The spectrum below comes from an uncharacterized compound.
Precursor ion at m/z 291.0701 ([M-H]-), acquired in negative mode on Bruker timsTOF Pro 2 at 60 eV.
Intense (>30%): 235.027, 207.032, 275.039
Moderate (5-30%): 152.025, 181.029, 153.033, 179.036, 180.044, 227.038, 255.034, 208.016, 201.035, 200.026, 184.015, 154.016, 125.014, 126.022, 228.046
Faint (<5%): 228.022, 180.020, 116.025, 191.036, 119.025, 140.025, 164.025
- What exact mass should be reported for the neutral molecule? 292.0772
- Which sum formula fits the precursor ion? C13H9F2N4O2-
- Write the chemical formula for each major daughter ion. 275.039 C12H5F2N4O2-; 255.034 C12H4FN4O2-; 235.027 C12H3N4O2-; 208.016 C11H2N3O2-; 207.032 C11H3N4O-; 179.036 C10H3N4-; 119.025 C6H3N2O-
- Which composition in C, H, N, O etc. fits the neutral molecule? C13H10F2N4O2
- What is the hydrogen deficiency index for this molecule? 10
- Tentative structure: Cn1c(=O)oc2cc(Nc3cc(C(F)F)ncn3)ccc21
